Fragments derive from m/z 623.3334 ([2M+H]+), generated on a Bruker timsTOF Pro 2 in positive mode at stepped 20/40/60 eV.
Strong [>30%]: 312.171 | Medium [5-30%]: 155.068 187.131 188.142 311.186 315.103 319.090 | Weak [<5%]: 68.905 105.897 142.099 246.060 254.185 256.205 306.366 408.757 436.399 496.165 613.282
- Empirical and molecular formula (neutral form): C18H21N3O2
- Assigned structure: Cc1nocc1NC(=O)N1CC2(CCCC2)C1c1ccccc1
- Name: N-(3-methyl-1,2-oxazol-4-yl)-1-phenyl-2-azaspiro[3.4]octane-2-carboxamide
